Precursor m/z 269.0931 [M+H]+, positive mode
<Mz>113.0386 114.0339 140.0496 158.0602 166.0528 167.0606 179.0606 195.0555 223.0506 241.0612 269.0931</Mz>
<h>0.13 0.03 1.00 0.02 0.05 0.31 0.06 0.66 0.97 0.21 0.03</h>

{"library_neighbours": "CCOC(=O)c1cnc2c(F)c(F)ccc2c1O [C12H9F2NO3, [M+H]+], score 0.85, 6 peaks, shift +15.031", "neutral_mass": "268.0848", "formula": "C15H12N2O3", "fragments": "241.0612 C13H9N2O3+; 223.0506 C13H7N2O2+; 195.0555 C12H7N2O+; 179.0606 C12H7N2+; 167.0606 C11H7N2+", "smiles": "CCOC(=O)c1c[nH]c2c(ccc3cccnc32)c1=O", "instrument": "Orbitrap ID-X, MSn scans merged into one pseudo-MS2", "collision_energy": "stepped or merged NCE 20/30/40/60"}
